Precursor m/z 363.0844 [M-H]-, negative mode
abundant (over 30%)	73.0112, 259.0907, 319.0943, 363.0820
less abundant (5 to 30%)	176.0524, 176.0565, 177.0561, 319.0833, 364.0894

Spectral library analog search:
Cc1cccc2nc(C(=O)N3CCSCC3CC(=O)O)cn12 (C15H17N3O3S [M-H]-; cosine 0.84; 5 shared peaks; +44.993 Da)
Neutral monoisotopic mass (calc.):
364.0915
Candidate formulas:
C17H20N2O3S2 (+0.4 ppm), C12H23F2O6PS (-1.2 ppm), C14H19ClF2N4OS (-5.3 ppm); 134 CHNOPSFCl formulas within 10 ppm
Which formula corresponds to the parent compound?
C17H20N2O3S2
Interpreted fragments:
319.0943 C16H19N2OS2-; 259.0907 C14H15N2OS-; 73.0112 C3H5S-
Name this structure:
2-(4-{3,4,6-trimethylthieno[2,3-b]pyridine-2-carbonyl}thiomorpholin-3-yl)acetic acid
SMILES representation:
Cc1cc(C)c2c(C)c(C(=O)N3CCSCC3CC(=O)O)sc2n1
Which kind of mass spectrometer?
Bruker timsTOF Pro 2
CE:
20 eV
Collision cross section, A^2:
193.2
